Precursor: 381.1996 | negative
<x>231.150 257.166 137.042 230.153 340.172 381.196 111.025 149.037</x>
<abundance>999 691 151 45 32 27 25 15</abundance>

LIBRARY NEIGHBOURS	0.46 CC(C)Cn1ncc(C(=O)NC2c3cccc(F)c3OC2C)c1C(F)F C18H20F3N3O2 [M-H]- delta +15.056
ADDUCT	[M-H]-
FORMULA	C23H27FN2O2
FRAGMENTS	340.172 C21H23FNO2-, 257.166 C16H21N2O-, 231.150 C14H19N2O-, 230.153 C15H20NO-, 137.042 C8H6FO-
SMILES	c1c(F)ccc2c1CC(NC(=O)C1(C)CCN(Cc3ccccc3)CC1)CO2
INSTRUMENT	Bruker timsTOF Pro 2
COLLISION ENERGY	40 eV
CCS	200.6
